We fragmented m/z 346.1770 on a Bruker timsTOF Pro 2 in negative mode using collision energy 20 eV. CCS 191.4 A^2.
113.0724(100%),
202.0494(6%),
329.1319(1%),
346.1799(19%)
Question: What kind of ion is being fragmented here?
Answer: [M-H]-
Question: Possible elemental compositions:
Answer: C18H25N3O4 (-0.7 ppm), C12H27F2N3O6 (-7.2 ppm), C10H26FN5O7 (+7.6 ppm); 35 CHNOPSFCl formulas within 10 ppm
Question: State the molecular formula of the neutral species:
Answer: C18H25N3O4
Question: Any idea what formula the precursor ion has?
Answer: C18H24N3O4-
Question: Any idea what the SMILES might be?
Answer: C(NC(=O)N1CCNC(=O)C1C)c1cc(CC=C)c(OC)c(OC)c1
